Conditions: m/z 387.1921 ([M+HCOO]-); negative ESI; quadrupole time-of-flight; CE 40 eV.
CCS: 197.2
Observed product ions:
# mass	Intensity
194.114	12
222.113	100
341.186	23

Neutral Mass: 342.1943
Formula: C20H26N2O3
Smiles: O=C(NC1CCOC(C2CC2)C1)C1CC(=O)N(Cc2ccccc2)C1
